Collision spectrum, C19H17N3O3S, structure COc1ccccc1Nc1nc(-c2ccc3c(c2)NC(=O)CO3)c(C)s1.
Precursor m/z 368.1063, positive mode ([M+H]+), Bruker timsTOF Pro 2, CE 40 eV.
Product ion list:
M, 5-30%: 353.084 / 340.113 / 292.110 / 218.029 / 201.067 / 187.064 / 186.056 / 179.041 / 178.033 / 175.051 / 174.080 / 160.064 / 146.061. S, >30%: 368.108 / 336.081 / 320.104 / 235.055 / 220.036 / 219.035 / 202.074.
